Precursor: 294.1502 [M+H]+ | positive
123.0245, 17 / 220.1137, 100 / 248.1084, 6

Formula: C16H20FNO3
Fragments: 248.1084 C14H15FNO2+; 220.1137 C13H15FNO+; 123.0245 C7H4FO+
Smiles: CCOC(=O)C1(NC(=O)c2cccc(F)c2)CCCCC1
Instrument: Bruker timsTOF Pro 2
Collision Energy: 20 eV
Ccs: 166.2
